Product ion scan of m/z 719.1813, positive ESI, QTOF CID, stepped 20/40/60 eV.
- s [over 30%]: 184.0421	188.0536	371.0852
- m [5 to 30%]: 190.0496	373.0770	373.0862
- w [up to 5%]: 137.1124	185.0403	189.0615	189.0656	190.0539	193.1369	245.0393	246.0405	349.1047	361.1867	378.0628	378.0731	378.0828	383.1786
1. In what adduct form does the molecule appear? [2M+Na]+
2. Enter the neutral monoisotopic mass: 348.0966
3. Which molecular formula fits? C17H20N2O2S2
4. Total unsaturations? 9
5. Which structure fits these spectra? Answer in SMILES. Cc1nc(-c2ccccc2)sc1CS(=O)(=O)CCC(C)(C)C#N
